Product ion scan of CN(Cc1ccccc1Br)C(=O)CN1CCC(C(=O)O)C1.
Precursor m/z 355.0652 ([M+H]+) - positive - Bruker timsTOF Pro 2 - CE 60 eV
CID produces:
**BIG PEAKS, over 30%** 128.071 [C6H10NO2+]
**MID-SIZE PEAKS, 5 to 30%** 110.061 [C6H8NO+], 82.066 [C5H8N+]
**SMALL PEAKS, up to 5%** 168.966 [C7H6Br+], 83.050 [C5H7O+], 70.066 [C4H8N+]
CCS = 173.2
